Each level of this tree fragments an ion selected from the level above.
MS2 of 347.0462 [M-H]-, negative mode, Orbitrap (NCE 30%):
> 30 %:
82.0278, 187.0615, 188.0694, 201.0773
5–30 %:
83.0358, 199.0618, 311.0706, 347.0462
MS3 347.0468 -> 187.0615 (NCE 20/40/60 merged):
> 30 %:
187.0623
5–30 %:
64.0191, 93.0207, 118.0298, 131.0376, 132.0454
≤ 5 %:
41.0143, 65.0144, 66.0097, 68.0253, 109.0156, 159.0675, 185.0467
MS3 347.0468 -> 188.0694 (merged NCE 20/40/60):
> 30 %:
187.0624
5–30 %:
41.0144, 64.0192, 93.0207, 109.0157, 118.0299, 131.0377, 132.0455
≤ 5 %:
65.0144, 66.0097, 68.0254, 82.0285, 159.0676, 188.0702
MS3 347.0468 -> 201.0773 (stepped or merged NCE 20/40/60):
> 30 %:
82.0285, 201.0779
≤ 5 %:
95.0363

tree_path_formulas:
C16H13Cl2N4O- -(C7H6Cl2)-> C9H7N4O-
C16H13Cl2N4O- -(C7H5Cl2)-> C9H8N4O-
C16H13Cl2N4O- -(C6H4Cl2)-> C10H9N4O-
Formula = C16H14Cl2N4O
Smiles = Clc1ccc(COc2cccc(CNc3ncn[nH]3)c2)c(Cl)c1
